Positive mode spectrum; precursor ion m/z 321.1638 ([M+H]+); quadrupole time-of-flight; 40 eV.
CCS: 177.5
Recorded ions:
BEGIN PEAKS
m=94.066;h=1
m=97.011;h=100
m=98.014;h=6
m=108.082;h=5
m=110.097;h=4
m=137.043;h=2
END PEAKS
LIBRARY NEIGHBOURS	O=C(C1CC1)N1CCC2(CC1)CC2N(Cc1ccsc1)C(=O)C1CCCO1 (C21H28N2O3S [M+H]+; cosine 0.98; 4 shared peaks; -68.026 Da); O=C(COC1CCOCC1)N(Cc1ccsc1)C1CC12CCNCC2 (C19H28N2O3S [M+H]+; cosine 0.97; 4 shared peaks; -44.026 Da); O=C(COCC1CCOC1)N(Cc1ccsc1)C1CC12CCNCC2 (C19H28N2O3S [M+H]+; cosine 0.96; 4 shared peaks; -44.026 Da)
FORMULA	C17H24N2O2S
PRECURSOR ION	C17H25N2O2S+
FRAGMENTS	110.097 C7H12N+, 108.082 C7H10N+, 97.011 C5H5S+
SMILES	C=CCOCC(=O)N(Cc1ccsc1)C1CC12CCNCC2
